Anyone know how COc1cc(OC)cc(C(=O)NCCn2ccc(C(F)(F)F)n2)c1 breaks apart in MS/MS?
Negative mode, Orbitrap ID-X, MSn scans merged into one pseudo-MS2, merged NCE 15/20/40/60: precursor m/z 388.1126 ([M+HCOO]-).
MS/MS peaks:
44.998 | 20%
66.999 | 2%
87.005 | 12%
135.017 | 100% (C4H2F3N2-)
342.107 | 81% (C15H15F3N3O3-)
